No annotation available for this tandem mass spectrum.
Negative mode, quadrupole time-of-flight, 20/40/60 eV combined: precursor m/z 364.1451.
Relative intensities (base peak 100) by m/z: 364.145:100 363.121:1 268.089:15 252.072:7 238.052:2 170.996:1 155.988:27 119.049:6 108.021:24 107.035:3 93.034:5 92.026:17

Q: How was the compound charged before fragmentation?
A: [M-H]-
Q: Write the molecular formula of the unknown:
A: C16H23N5O3S
Q: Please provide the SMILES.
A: Cn1ncnc1COc1ccc(S(=O)(=O)NC2CCCC2CN)cc1
